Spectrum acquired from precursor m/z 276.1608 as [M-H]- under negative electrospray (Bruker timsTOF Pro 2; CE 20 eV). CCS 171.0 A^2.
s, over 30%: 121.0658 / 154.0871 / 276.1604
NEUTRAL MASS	277.1678
FORMULA	C16H23NO3
PRECURSOR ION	C16H22NO3-
RDBE	6
SMILES	C(CCOc1cc(C)ccc1C)N1CCC(C(=O)O)C1
NAME	1-[3-(2,5-dimethylphenoxy)propyl]pyrrolidine-3-carboxylic acid
